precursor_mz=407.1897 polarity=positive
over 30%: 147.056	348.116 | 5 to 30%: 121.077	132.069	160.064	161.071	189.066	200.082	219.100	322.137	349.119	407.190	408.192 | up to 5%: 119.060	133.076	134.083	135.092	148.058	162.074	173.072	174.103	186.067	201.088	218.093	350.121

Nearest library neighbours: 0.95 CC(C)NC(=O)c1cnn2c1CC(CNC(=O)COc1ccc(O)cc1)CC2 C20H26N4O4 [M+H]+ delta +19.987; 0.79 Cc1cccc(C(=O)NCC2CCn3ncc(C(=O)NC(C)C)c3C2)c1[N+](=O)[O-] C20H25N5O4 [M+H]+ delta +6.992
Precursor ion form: [M+H]+
Which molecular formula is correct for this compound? C20H24F2N4O3
Best-matching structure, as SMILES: CC(C)NC(=O)c1cnn2c1CC(CNC(=O)COc1ccc(F)cc1F)CC2
Instrument: Bruker timsTOF Pro 2
CE: 20/40/60 eV combined
Collision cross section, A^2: 199.4
